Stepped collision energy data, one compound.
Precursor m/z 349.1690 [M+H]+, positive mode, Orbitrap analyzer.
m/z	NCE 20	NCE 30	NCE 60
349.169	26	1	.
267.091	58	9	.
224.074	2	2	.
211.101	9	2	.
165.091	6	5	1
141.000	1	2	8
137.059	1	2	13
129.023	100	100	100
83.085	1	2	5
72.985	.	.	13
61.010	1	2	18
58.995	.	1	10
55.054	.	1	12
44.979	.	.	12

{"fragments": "267.091 C11H15N4O2S+, 137.059 C8H9O2+, 129.023 C3H5N4S+, 61.010 C2H5S+, 55.054 C4H7+, 44.979 CHS+", "formula": "C17H24N4O2S", "smiles": "CCOc1ccc(OCCSc2nnnn2C2CCCCC2)cc1"}
